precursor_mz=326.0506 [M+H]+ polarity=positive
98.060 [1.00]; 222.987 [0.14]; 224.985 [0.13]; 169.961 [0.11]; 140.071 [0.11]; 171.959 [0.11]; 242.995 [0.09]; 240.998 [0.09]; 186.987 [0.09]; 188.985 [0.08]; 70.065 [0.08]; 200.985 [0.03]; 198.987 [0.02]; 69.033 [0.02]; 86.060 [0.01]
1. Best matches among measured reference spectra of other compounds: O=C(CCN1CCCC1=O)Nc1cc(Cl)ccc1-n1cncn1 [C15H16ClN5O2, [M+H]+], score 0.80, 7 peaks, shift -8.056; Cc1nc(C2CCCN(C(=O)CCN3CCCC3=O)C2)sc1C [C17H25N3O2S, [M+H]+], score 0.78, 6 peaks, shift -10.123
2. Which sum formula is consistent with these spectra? C13H16BrN3O2
3. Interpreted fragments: 240.998 C9H10BrN2O+; 222.987 C9H8BrN2+; 186.987 C6H8BrN2+; 169.961 C6H5BrN+; 140.071 C7H10NO2+; 98.060 C5H8NO+; 70.065 C4H8N+
4. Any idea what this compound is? N-(5-bromo-6-methylpyridin-2-yl)-3-(2-oxopyrrolidin-1-yl)propanamide
5. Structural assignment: Cc1nc(NC(=O)CCN2CCCC2=O)ccc1Br
6. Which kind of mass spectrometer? Bruker timsTOF Pro 2
7. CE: 40 eV
8. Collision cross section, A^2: 162.6
